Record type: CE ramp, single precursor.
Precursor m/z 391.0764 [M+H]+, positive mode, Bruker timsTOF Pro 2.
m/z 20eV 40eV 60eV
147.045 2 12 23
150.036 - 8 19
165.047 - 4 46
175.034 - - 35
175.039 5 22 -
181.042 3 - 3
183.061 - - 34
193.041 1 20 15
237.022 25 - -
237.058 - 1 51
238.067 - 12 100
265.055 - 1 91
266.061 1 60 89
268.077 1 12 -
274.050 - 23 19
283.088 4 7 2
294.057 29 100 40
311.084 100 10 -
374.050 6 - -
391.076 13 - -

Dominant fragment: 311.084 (C17H12FN2O3+) at low energy, 238.067 (C15H9FNO+) at high energy.
fragments: 311.084 C17H12FN2O3+, 294.057 C17H9FNO3+, 274.050 C17H8NO3+, 268.077 C16H11FNO2+, 266.061 C16H9FNO2+, 238.067 C15H9FNO+, 150.036 C8H5FNO+
formula: C18H15FN2O5S
name: N-(3-carbamoyl-4-fluorophenyl)-3-(methanesulfonylmethyl)-1-benzofuran-2-carboxamide
smiles: CS(=O)(=O)Cc1c(C(=O)Nc2ccc(F)c(C(N)=O)c2)oc2ccccc12
